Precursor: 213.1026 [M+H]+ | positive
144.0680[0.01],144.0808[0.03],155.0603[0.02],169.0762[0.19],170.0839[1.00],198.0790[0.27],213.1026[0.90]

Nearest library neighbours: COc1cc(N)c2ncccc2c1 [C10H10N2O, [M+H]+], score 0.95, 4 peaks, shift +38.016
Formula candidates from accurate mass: C5H14ClFN6 (+0.3 ppm), C13H12N2O (+1.7 ppm), C10H13FN2O2 (-3.7 ppm); 4 CHNOPSFCl formulas within 5 ppm
What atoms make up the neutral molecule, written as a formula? C13H12N2O
Peak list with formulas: 198.0790 C12H10N2O+; 170.0839 C11H10N2+; 169.0762 C11H9N2+
Ring/double-bond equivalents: 9
State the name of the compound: Harmine
Give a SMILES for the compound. COc1ccc2c(c1)[nH]c1c(C)nccc12
Family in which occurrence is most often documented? Nitrariaceae
MS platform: Orbitrap ID-X
Energy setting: NCE 20/45/60 merged
